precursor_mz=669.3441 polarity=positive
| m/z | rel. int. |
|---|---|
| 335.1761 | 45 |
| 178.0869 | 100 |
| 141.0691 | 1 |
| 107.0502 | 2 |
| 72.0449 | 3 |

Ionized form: [2M+H]+. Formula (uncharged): C21H22N2O2. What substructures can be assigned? amide; secondary amine; benzene ring. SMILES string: CNC(=O)COc1ccc(CNCc2ccc3ccccc3c2)cc1. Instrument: Bruker timsTOF Pro 2. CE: 20/40/60 eV combined. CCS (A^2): 271.8.
